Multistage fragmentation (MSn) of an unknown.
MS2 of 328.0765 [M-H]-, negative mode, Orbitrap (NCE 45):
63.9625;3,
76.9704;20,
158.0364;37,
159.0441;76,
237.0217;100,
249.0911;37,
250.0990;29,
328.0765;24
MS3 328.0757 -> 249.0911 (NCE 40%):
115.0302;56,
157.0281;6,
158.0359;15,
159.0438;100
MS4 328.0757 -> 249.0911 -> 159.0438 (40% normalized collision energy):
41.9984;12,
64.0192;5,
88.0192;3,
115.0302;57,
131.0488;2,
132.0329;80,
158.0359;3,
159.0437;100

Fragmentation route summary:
C16H14N3O3S- -(CH3O2S)-> C15H11N3O- -(C7H6)-> C8H5N3O-
FORMULA: C16H15N3O3S
NAME: N-(3-benzyl-4-oxo-3,4-dihydroquinazolin-6-yl)methanesulfonamide
SMILES: CS(=O)(=O)Nc1ccc2ncn(Cc3ccccc3)c(=O)c2c1
